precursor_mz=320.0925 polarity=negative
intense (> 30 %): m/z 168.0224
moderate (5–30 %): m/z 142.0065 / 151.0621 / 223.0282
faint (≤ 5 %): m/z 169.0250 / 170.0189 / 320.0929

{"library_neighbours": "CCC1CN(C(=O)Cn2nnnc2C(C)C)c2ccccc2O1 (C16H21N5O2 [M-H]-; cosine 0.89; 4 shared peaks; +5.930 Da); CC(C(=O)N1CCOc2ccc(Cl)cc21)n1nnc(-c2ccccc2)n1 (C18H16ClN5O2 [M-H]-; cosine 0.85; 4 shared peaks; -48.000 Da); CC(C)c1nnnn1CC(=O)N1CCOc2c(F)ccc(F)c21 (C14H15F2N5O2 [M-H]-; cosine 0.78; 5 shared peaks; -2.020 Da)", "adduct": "[M-H]-", "formula": "C14H16ClN5O2", "smiles": "CC(C)c1nnnn1CC(=O)N1CCOc2c(Cl)cccc21", "name": "1-(8-chloro-3,4-dihydro-2H-1,4-benzoxazin-4-yl)-2-[5-(propan-2-yl)-1H-1,2,3,4-tetrazol-1-yl]ethan-1-one", "instrument": "Bruker timsTOF Pro 2", "collision_energy": "20 eV", "ccs": "173.3"}
